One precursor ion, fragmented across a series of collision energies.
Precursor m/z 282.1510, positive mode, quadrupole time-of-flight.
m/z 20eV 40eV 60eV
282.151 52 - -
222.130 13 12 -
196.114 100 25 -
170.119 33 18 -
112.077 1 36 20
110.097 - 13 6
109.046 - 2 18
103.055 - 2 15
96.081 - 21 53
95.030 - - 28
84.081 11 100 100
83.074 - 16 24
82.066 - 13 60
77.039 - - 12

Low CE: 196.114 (C11H15FNO+) most intense. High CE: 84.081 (C5H10N+) most intense.
Ion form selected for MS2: [M+H]+
Label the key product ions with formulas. 222.130 C13H17FNO+, 196.114 C11H15FNO+, 170.119 C9H16NO2+, 112.077 C6H10NO+, 110.097 C7H12N+, 109.046 C7H6F+, 103.055 C8H7+, 96.081 C6H10N+
Candidate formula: C15H20FNO3
Identify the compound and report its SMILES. COC(C)C(=O)N1CCCC1COc1ccc(F)cc1
Proper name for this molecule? 1-{2-[(4-fluorophenoxy)methyl]pyrrolidin-1-yl}-2-methoxypropan-1-one
